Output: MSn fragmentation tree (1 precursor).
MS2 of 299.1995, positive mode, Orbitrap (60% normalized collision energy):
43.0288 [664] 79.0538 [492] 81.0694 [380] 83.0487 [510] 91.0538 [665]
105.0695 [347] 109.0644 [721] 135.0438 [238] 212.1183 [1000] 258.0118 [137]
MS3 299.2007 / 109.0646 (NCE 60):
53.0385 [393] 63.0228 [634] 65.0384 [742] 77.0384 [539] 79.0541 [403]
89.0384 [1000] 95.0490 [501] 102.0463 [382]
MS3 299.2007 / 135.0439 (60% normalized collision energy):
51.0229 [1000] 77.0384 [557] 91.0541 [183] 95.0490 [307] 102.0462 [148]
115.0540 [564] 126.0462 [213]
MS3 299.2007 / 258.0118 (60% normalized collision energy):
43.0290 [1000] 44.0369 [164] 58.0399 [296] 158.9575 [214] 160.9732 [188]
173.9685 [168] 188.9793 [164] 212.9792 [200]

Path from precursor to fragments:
C20H27O2+, minus C13H18O gives C7H9O+
{"adduct": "[M+H]+", "formula": "C20H26O2", "name": "norethindrone", "smiles": "C#CC1(O)CCC2C3CCC4=CC(=O)CCC4C3CCC21C"}
